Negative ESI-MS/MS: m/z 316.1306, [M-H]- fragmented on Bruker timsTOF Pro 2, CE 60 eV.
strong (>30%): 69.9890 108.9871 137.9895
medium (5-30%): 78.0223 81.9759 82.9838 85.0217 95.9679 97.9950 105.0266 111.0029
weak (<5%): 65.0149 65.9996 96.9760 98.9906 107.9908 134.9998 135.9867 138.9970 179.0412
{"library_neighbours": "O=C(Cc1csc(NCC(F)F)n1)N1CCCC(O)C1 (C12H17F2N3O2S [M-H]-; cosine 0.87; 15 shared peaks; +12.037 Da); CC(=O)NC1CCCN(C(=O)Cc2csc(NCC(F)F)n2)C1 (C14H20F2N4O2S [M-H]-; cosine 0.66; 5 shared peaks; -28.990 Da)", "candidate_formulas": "C14H21F2N3OS (+1.7 ppm), C9H16FN9O3 (+5.9 ppm), C11H25F2N3OS2 (-8.9 ppm); 41 CHNOPSFCl formulas within 10 ppm", "formula": "C14H21F2N3OS", "precursor_ion": "C14H20F2N3OS-", "fragments": "137.9895 C5H2N2OS-; 108.9871 C4HN2S-; 97.9950 C3H2N2S-; 82.9838 C3HNS-; 81.9759 C3NS-", "smiles": "CC1CCCN(C(=O)Cc2csc(NCC(F)F)n2)C1C"}
